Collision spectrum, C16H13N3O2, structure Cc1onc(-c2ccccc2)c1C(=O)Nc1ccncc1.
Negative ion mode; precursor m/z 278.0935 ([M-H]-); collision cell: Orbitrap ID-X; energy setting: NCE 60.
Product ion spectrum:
        mz   Relative
---------------------
   40.0188          4
   41.0028          3
   41.9981          4
   52.0187          2
   55.0184         12
   65.9980          6
   82.0293        100
   93.0453         78
  115.0423         11
  116.0500         27
  158.0608          3
